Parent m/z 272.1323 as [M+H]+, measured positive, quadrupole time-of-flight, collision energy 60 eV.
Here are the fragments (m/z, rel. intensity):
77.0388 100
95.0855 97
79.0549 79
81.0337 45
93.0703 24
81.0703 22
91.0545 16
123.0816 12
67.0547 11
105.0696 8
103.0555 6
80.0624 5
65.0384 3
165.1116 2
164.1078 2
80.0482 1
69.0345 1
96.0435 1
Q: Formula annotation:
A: C13H21NO3S
Q: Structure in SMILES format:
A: C1CCCC2C1C2C(=O)NC1CCCS(=O)(=O)C1
